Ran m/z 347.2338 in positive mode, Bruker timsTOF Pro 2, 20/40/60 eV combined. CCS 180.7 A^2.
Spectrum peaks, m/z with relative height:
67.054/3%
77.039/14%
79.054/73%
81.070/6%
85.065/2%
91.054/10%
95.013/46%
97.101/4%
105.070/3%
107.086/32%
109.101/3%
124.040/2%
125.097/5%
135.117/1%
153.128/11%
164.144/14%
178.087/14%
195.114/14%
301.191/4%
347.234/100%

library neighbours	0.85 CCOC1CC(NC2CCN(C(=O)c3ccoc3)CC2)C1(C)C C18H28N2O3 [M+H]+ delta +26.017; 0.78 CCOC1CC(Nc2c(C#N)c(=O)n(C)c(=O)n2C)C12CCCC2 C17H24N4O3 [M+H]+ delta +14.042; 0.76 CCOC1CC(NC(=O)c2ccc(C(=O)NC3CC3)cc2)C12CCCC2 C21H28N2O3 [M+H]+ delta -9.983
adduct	[M+H]+
formula	C20H30N2O3
smiles	CCOC1CC(NC2CCN(C(=O)c3ccoc3)CC2)C12CCCC2
